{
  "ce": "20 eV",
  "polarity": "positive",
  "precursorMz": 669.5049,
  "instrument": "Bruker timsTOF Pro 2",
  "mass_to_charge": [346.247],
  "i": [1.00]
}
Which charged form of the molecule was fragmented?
[2M+Na]+
Formula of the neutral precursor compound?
C18H33N3O2
